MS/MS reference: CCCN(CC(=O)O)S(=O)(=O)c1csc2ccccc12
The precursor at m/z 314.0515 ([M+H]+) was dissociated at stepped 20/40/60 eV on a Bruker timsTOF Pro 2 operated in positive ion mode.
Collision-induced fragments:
```
(196.973,100)
(133.011,92)
(149.007,89)
(89.039,71)
(268.046,47)
(121.011,45)
(72.081,12)
(135.027,7)
(152.039,4)
(77.039,2)
```
